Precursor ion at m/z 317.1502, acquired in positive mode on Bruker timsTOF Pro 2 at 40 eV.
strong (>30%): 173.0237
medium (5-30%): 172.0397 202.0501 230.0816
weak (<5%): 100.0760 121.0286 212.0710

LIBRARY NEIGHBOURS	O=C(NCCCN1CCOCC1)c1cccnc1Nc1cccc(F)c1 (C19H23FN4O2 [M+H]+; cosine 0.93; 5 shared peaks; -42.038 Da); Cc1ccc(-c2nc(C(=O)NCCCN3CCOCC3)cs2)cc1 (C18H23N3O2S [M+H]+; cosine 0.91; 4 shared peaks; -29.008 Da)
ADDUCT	[M+H]+
FORMULA	C17H20N2O4
FRAGMENTS	230.0816 C13H12NO3+, 202.0501 C11H8NO3+, 173.0237 C10H5O3+
RDBE	9
SMILES	O=C(NCCCN1CCOCC1)c1coc2ccccc2c1=O
